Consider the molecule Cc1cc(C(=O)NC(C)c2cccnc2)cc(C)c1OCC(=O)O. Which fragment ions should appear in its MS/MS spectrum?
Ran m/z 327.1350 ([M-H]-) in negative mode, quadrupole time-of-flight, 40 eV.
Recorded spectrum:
120.058[98] <C8H8O->|121.066[1000] <C8H9O->|148.053[72] <C9H8O2->|163.064[159] <C9H9NO2->|236.096[26]|269.130[901] <C16H17N2O2->
Collision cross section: 181.5
